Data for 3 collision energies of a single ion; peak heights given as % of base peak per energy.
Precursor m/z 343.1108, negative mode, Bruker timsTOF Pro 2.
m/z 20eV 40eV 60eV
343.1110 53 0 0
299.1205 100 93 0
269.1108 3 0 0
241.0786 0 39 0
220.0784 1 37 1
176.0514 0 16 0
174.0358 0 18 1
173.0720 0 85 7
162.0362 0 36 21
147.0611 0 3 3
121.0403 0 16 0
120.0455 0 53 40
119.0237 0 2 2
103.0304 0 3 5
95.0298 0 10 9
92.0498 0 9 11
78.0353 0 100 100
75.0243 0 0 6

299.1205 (C17H16FN2O2-) dominates at low energy and 78.0353 (C5H4N-) at high energy.
- Precursor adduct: [M-H]-
- For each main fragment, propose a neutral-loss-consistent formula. 299.1205 C17H16FN2O2-, 241.0786 C14H10FN2O-, 220.0784 C12H11FNO2-, 176.0514 C10H7FNO-, 174.0358 C10H5FNO-, 173.0720 C10H9N2O-, 162.0362 C9H5FNO-, 121.0403 C6H5N2O-
- Which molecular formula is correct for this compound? C18H17FN2O4
- SMILES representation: C1COCCC1(NC(=O)c1ccnc(C(=O)O)c1)c1cccc(F)c1
